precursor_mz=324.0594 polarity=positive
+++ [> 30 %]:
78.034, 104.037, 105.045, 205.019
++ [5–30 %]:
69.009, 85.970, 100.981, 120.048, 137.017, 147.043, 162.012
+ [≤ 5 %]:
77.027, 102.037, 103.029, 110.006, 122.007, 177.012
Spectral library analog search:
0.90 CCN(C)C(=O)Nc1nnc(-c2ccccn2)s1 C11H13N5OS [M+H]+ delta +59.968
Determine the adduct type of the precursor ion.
[M+H]+
Possible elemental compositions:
C9H14FN5O3S2 (-0.3 ppm), C8H16ClF2N3O4S (+1.0 ppm), C12H13N5O2S2 (+3.3 ppm), C8H13ClF3N3O5 (+7.9 ppm), C9H15ClN5O4P (-9.0 ppm); 85 CHNOPSFCl formulas within 10 ppm
Which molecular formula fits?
C12H13N5O2S2
Substructures:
urea; pyridine
Which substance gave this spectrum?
1-oxo-N-[5-(pyridin-2-yl)-1,3,4-thiadiazol-2-yl]-1lambda4-thiomorpholine-4-carboxamide
Structure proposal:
O=C(Nc1nnc(-c2ccccn2)s1)N1CCS(=O)CC1
Instrument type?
Bruker timsTOF Pro 2
Energy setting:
60 eV
CCS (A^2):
169.8
